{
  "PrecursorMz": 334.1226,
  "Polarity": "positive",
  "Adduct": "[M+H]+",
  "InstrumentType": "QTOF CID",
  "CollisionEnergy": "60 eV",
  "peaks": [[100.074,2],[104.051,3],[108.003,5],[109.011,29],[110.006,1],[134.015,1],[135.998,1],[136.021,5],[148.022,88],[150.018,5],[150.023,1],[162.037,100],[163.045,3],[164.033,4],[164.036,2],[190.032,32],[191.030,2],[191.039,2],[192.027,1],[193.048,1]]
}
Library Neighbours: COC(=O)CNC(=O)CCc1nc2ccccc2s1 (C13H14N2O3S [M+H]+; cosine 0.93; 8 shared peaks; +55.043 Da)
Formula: C16H19N3O3S
Fragments: 190.032 C10H8NOS+; 163.045 C9H9NS+; 162.037 C9H8NS+; 148.022 C8H6NS+; 136.021 C7H6NS+; 109.011 C6H5S+; 108.003 C6H4S+
Smiles: CC(C)(CNC(=O)C12CCC(=O)N1c1ccccc1S2)C(N)=O
Name: 2,2-dimethyl-3-({3-oxo-7-thia-2-azatricyclo[6.4.0.0,2,6]dodeca-1(12),8,10-trien-6-yl}formamido)propanamide
